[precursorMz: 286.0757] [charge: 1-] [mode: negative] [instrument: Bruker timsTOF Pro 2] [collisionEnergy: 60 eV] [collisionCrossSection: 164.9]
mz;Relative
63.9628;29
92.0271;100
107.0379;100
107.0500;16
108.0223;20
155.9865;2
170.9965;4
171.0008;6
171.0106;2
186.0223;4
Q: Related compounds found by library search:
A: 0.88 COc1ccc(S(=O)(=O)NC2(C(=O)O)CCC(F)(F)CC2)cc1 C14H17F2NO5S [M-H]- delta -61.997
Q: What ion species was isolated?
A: [M-H]-
Q: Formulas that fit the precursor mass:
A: C12H17NO5S (+0.8 ppm), C11H15FN3O3P (-1.8 ppm), C12H15ClFN3O2 (-2.5 ppm), C8H17NO10 (-7.9 ppm), C16H17NS2 (+9.5 ppm); 36 CHNOPSFCl formulas within 10 ppm
Q: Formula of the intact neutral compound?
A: C12H17NO5S
Q: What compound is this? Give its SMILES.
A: COc1ccc(S(=O)(=O)NC(C(=O)O)C(C)C)cc1
Q: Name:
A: 2-(4-methoxybenzenesulfonamido)-3-methylbutanoic acid
